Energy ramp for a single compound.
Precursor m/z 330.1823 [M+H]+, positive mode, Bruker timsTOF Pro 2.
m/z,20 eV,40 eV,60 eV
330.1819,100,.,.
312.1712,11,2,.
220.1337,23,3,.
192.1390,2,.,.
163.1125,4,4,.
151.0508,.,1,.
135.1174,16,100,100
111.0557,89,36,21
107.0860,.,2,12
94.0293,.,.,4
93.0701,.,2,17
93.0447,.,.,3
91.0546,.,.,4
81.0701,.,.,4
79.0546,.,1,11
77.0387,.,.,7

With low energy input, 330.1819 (C18H24N3O3+) is the prominent product ion; with high energy input, 135.1174 (C10H15+) is.
Label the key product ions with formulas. 312.1712 C18H22N3O2+, 220.1337 C13H18NO2+, 135.1174 C10H15+, 111.0557 C5H7N2O+, 107.0860 C8H11+, 93.0701 C7H9+, 79.0546 C6H7+
What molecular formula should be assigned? C18H23N3O3
2D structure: O=C(CNC(=O)C12CC3CC(CC(C3)C1)C2)Nc1ncccc1O
